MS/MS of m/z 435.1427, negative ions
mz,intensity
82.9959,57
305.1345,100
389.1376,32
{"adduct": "[M+HCOO]-", "neutral_mass": "390.1436", "formula": "C20H26N2O2S2", "fragments": "389.1376 C20H25N2O2S2-; 305.1345 C16H21N2O2S-; 82.9959 C4H3S-", "neutral_losses": "CH2O2 (formic acid from the adduct) to 389.1376", "smiles": "CC1(C)CC(NC(=O)c2cccs2)CC(C)(CNC(=O)c2cccs2)C1", "name": "N-{[1,3,3-trimethyl-5-(thiophene-2-amido)cyclohexyl]methyl}thiophene-2-carboxamide", "instrument": "Bruker timsTOF Pro 2", "collision_energy": "40 eV", "ccs": "207.4"}
